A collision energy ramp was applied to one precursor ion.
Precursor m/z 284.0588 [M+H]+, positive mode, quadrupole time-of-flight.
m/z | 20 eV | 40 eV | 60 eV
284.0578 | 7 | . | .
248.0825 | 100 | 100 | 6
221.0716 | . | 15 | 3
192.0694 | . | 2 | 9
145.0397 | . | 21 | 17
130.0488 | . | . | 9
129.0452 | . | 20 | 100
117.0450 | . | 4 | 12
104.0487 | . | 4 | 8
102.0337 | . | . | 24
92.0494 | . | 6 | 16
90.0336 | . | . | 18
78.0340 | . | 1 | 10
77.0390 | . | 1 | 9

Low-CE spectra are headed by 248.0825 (C15H10N3O+); high-CE spectra are headed by 129.0452 (C8H5N2+).
1. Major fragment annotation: 248.0825 C15H10N3O+, 145.0397 C8H5N2O+, 129.0452 C8H5N2+, 117.0450 C7H5N2+, 102.0337 C7H4N+, 78.0340 C5H4N+
2. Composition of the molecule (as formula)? C15H10ClN3O
3. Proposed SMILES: O=c1[nH]c(C(Cl)=Cc2cccnc2)nc2ccccc12
